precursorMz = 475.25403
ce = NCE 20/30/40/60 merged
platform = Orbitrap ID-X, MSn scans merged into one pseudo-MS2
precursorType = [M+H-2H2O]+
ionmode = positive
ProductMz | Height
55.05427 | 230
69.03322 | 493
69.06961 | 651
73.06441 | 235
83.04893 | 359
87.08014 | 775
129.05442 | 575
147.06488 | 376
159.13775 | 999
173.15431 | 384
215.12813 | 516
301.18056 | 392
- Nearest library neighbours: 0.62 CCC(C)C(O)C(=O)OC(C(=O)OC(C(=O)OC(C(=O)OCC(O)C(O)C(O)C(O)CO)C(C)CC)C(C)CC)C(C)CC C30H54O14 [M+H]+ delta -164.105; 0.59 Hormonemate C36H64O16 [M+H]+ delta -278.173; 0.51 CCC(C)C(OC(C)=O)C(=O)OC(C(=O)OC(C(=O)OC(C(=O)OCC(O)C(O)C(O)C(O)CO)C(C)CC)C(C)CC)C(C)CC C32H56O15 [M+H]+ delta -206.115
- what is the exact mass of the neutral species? 510.2676
- Which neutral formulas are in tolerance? C23H42O12 (+0.5 ppm), C33H35FN2O2 (-0.7 ppm), C31H34F4N2 (+4.1 ppm), C26H48Cl2O3S (-4.4 ppm), C17H35F5N8O4 (-4.4 ppm); 108 CHNOPSFCl formulas within 5 ppm
- Which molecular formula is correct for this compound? C23H42O12
- Any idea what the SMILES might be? CCC(C)C(O)C(=O)OC(C(=O)OC(C(=O)OCC(O)C(O)C(O)C(O)CO)C(C)CC)C(C)C
